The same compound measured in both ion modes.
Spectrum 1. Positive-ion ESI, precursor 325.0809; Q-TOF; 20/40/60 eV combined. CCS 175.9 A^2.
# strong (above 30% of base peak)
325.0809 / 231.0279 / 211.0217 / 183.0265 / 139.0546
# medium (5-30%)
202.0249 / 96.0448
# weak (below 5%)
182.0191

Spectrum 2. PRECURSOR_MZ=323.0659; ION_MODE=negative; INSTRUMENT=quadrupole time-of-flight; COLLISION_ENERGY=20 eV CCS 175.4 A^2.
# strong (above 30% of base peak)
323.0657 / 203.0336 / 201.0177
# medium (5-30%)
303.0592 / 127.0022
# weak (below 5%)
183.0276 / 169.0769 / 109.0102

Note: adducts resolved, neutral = 324.0736 from 325.0809 as [M+H]+; 324.0732 from 323.0659 as [M-H]-.
formula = C18H13FN2OS
fragments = from the [M-H]- precursor, 303.0592 C18H11N2OS-, 203.0336 C12H8FS-, 201.0177 C12H6FS-, 183.0276 C12H7S-, 127.0022 C6H4FS-
smiles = O=C(Nc1ccncc1)c1c(F)cccc1Sc1ccccc1
